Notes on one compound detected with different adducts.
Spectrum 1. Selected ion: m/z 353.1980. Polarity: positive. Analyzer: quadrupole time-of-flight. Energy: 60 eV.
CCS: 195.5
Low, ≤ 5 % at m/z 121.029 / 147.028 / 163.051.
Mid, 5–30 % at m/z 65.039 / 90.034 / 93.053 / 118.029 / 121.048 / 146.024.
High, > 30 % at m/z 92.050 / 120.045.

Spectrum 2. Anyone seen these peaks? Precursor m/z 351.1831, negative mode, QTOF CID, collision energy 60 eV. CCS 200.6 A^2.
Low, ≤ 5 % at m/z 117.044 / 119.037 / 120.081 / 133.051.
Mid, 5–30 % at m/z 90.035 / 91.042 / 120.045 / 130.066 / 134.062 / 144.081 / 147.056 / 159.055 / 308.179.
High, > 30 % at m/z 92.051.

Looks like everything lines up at 352.1907 from 353.1980 as [M+H]+; 352.1904 from 351.1831 as [M-H]- neutral.
{"formula": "C20H24N4O2", "fragments": "from the [M-H]- precursor, 130.066 C9H8N-, 120.045 C7H6NO-, 92.051 C6H6N-, 91.042 C6H5N-, 90.035 C6H4N-", "smiles": "Cc1cccc(N2CCN(C(=O)c3ccc(NC(N)=O)cc3)CC2)c1C", "name": "{4-[4-(2,3-dimethylphenyl)piperazine-1-carbonyl]phenyl}urea"}
